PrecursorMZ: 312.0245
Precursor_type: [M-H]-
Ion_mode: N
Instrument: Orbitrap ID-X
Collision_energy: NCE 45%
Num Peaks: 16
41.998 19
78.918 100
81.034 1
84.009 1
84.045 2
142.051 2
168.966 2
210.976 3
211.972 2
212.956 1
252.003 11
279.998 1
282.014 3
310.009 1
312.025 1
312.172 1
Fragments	252.003 C11H11BrNO-; 78.918 Br-; 41.998 CNO-
Formula	C13H16BrNO3
Smiles	Cc1c(Br)cccc1C(=O)NC1(CO)CCOC1
